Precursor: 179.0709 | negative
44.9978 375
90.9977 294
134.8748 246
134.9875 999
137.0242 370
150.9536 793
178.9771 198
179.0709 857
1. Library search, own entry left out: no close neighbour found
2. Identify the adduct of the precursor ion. [M-H]-
3. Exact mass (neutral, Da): 180.0786
4. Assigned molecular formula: C10H12O3
5. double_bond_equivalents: 5
6. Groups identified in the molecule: ester, phenol, benzene ring
7. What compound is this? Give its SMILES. CCCOC(=O)c1ccc(O)cc1
8. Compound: Propylparaben
9. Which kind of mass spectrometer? Orbitrap ID-X
10. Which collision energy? 20% (normalized)
